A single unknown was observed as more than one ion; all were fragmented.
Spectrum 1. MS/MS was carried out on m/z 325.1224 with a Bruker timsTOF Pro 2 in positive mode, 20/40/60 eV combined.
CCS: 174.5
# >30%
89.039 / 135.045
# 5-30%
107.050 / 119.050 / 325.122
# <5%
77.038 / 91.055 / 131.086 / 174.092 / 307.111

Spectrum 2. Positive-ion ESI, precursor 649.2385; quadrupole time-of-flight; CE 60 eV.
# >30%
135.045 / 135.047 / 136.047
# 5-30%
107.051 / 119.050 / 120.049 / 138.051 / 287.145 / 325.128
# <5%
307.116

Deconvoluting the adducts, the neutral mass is 324.1151 from 325.1224 as [M+H]+; 324.1156 from 649.2385 as [2M+H]+.
Elemental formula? C15H20N2O4S. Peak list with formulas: from the [2M+H]+ precursor, 135.045 C8H7O2+; 120.049 C4H10NOS+; 119.050 C8H7O+; 107.051 C7H7O+. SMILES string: O=C(c1cccc(CO)c1)N1CCC(S(=O)(=O)NC2CC2)C1.
